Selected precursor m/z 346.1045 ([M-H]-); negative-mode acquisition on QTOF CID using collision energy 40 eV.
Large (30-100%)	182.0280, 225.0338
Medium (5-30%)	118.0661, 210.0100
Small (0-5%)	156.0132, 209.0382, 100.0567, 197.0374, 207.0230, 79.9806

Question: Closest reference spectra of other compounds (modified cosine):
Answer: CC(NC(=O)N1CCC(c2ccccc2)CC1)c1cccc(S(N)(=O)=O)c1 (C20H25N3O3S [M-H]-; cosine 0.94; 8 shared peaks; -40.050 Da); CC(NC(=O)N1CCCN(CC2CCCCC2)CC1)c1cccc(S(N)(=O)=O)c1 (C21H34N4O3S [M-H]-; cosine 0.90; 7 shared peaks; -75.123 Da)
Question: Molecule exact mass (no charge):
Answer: 347.1115
Question: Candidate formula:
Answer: C14H19F2N3O3S
Question: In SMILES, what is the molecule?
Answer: c1ccc(C(C)NC(=O)N2CCCC2C(F)F)cc1S(N)(=O)=O
Question: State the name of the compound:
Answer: (2S)-2-(difluoromethyl)-N-[1-(3-sulfamoylphenyl)ethyl]pyrrolidine-1-carboxamide
